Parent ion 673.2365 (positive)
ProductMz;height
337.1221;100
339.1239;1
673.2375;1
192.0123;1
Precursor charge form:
[2M+H]+
Which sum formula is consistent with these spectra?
C16H20N2O4S
Functional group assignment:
carboxylic acid, amide, lactam, thioether, benzene ring
SMILES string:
CC(C)CN(CCC(=O)O)C(=O)c1ccc2c(c1)NC(=O)CS2
Instrument:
Bruker timsTOF Pro 2
CE:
20 eV
CCS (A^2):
242.7
